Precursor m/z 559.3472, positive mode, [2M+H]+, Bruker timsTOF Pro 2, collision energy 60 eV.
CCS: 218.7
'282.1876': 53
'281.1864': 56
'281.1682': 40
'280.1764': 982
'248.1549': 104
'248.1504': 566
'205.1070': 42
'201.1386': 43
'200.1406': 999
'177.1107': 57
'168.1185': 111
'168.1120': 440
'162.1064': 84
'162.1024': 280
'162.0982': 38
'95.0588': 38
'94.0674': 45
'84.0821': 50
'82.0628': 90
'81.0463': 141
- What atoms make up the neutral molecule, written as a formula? C13H21N5O2
- Substructure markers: 84.0821 = tetrahydropyridinium (piperidine type)
- Anyone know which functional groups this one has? methoxy, tertiary amine, urea, piperidine, pyrazole
- Output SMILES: COCCN1C(=O)NC2CN(Cc3cc[nH]n3)CCC21
